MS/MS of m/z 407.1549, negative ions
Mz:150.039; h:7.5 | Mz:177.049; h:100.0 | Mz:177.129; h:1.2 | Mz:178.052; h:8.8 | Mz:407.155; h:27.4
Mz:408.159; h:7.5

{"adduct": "[M-H]-", "candidate_formulas": "C22H24N4O2S (+0.4 ppm), C10H24F3N8O4P (+2.8 ppm), C10H21F5N10S (+7.4 ppm); 154 CHNOPSFCl formulas within 10 ppm", "formula": "C22H24N4O2S", "precursor_ion": "C22H23N4O2S-", "smiles": "CCc1ccc2nc(NC(=O)NCC3CC(=O)N(Cc4ccccc4)C3)sc2c1", "instrument": "Bruker timsTOF Pro 2", "collision_energy": "20/40/60 eV combined", "ccs": "203.3"}
